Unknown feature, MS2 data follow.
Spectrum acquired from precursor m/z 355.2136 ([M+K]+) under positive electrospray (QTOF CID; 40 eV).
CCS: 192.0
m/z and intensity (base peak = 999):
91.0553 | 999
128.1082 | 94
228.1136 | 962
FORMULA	C20H32N2O
SMILES	CC1(c2ccccc2)CCC(NCC2CCN(CCO)CC2)C1
